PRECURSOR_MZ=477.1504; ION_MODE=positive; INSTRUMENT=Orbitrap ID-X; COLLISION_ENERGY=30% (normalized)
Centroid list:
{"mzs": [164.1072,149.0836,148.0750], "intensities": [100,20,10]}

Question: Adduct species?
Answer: [M+H]+
Question: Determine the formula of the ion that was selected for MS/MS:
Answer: C22H25N2O10+
Question: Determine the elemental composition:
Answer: C22H24N2O10
Question: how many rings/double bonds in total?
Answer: 12
Question: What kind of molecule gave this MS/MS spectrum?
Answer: Tetracarboxylic acids and derivatives
Question: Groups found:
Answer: carboxylic acid, aniline nitrogen, benzene ring
Question: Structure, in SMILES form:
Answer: O(CCOc1ccccc1N(CC(=O)O)CC(=O)O)c1ccccc1N(CC(=O)O)CC(=O)O
Question: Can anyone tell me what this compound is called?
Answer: BAPTA
